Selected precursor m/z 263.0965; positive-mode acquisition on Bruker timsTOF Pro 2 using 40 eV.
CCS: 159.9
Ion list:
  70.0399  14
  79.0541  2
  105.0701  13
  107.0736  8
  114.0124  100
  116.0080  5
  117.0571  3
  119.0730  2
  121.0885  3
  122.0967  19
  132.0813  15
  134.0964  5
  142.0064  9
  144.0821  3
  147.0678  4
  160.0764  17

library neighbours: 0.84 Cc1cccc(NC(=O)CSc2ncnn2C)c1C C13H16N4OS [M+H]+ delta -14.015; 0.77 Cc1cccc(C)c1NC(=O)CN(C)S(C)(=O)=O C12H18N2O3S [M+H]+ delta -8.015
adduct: [M+H]+
formula: C12H14N4OS
rdbe: 8
smiles: Cc1ccc(C)c(NC(=O)CSc2nnc[nH]2)c1
